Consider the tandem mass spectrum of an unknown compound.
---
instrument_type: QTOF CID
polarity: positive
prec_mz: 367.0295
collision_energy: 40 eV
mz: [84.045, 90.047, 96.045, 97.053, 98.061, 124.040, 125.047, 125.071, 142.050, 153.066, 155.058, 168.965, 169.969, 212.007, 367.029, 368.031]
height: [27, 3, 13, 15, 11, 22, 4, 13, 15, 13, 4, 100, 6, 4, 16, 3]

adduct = [M+H]+
formula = C15H15BrN2O4
smiles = Cc1nc(C)c(C(=O)N(CC(=O)O)Cc2cccc(Br)c2)o1
name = 2-{N-[(3-bromophenyl)methyl]-1-(2,4-dimethyl-1,3-oxazol-5-yl)formamido}acetic acid
